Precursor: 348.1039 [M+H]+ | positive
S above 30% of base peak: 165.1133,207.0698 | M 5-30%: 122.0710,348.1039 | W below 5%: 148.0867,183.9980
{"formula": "C16H18ClN5S", "smiles": "Cc1cc(Cl)ccc1NC(=S)N1CCN(c2ncccn2)CC1", "instrument": "Orbitrap ID-X", "collision_energy": "NCE 20"}
